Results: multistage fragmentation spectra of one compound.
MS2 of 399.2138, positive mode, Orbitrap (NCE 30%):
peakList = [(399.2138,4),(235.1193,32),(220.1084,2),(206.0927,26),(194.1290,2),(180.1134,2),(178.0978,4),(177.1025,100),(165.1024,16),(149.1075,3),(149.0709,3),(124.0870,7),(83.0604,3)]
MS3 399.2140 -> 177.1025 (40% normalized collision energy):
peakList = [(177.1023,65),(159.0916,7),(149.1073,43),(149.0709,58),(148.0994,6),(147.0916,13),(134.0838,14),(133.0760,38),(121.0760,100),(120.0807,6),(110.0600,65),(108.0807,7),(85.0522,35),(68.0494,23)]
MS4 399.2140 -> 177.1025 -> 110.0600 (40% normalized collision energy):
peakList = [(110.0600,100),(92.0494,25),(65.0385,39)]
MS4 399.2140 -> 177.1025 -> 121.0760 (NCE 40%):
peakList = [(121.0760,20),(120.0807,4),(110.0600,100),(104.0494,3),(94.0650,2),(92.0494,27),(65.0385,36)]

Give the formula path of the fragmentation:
C20H27N6O3+ -(C10H14N4O2)-> C10H13N2O+ -(C4H5N)-> C6H8NO+
C20H27N6O3+ -(C10H14N4O2)-> C10H13N2O+ -(C3H4O)-> C7H9N2+
1. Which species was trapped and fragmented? [M+H]+
2. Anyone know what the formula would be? C20H26N6O3
3. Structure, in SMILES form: CN1C(=O)CC(C(=O)NCc2cccnc2N2CCOCC2)C1c1nccn1C
